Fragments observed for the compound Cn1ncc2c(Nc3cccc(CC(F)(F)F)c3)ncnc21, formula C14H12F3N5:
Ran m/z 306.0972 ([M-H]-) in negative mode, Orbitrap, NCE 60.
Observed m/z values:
|| Ion m/z || INTENSITY || ion ||
|| 306.096 || 6 || C14H11F3N5- ||
|| 290.065 || 34 || C13H7F3N5- ||
|| 286.090 || 5 || C14H10F2N5- ||
|| 263.054 || 12 ||  ||
|| 223.048 || 100 ||  ||
|| 203.042 || 15 ||  ||
|| 199.048 || 23 ||  ||
|| 183.036 || 4 ||  ||
|| 179.042 || 4 ||  ||
|| 148.062 || 4 || C6H6N5- ||
|| 92.025 || 6 ||  ||
|| 90.009 || 6 ||  ||
|| 79.030 || 38 ||  ||
|| 65.014 || 63 ||  ||
|| 64.006 || 62 ||  ||
|| 41.014 || 4 ||  ||
